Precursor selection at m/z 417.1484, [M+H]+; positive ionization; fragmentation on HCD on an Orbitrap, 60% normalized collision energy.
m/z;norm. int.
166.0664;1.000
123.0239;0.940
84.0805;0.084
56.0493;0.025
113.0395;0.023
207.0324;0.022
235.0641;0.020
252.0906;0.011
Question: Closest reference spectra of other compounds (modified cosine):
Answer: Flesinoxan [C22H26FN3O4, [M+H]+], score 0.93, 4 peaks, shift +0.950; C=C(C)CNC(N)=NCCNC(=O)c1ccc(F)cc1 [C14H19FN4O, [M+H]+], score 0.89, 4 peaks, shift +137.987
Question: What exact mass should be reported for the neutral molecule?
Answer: 416.1415
Question: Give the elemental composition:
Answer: C21H22ClFN4O2
Question: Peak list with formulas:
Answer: 166.0664 C9H9FNO+; 123.0239 C7H4FO+; 84.0805 C5H10N+
Question: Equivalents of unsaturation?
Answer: 12
Question: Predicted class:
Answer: Benzoic acids and derivatives
Question: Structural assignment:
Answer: O=C(NCCN1CCC(n2c(=O)[nH]c3cc(Cl)ccc32)CC1)c1ccc(F)cc1
Question: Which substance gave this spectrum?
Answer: Halopemide
